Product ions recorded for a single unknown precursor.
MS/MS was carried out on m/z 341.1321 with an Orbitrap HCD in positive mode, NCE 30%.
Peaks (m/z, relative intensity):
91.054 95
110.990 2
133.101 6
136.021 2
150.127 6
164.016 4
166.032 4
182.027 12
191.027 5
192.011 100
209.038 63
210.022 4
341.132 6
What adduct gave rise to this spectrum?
[M+H]+
Calculated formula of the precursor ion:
C19H21N2O2S+
Product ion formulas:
209.038 C9H9N2O2S+; 192.011 C9H6NO2S+; 91.054 C7H7+
Identify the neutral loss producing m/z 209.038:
C10H12
Which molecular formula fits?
C19H20N2O2S
Give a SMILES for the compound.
s1cccc1-c1cc(CC(=O)NC(C)CCc2ccccc2)no1
